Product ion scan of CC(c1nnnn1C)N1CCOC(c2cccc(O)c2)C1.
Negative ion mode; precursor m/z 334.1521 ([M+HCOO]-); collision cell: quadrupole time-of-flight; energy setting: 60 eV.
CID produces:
(106.0423, 21);(119.0520, 33);(121.0296, 84);(131.0509, 8);(132.0472, 4);(135.0433, 7);(160.0403, 3);(174.0908, 8);(204.1031, 100)
Collision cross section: 171.6
